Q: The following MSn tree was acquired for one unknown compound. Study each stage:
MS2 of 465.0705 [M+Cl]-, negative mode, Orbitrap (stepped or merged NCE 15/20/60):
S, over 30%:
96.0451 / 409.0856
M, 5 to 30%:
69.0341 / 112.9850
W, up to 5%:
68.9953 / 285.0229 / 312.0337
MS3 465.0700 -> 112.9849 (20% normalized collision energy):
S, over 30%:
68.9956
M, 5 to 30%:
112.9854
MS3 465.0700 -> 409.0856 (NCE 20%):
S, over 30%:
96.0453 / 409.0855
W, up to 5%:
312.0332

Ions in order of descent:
C21H17Cl2F2N4O2- -(ClFH2)-> C21H15ClFN4O2-
What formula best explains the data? C21H17ClF2N4O2. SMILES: C=CC(=O)N1CCN(c2ncnc3c(F)c(-c4c(O)cccc4F)c(Cl)cc23)CC1.
